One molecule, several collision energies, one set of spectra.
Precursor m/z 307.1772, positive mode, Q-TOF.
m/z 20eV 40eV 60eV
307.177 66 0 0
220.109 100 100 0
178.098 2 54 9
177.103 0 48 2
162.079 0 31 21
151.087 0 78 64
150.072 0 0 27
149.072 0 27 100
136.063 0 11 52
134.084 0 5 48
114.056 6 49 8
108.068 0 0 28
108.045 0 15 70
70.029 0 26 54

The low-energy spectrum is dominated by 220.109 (C11H14N3O2+), the high-energy spectrum by 149.072 (C8H9N2O+).
{"adduct": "[M+H]+", "formula": "C15H22N4O3", "name": "4-[4-(5-methoxypyridin-2-yl)piperazine-1-carbonyl]morpholine", "smiles": "COc1ccc(N2CCN(C(=O)N3CCOCC3)CC2)nc1"}
